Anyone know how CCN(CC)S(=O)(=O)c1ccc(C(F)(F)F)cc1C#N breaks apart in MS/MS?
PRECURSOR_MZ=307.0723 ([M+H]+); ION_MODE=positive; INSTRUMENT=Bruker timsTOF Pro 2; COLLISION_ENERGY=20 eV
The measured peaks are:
- tall, 30-100%: 72.081; 251.010; 279.041; 307.073
- medium, 5-30%: 233.983; 253.007
- short, 0-5%: 58.066; 243.112
Ion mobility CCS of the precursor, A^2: 157.3
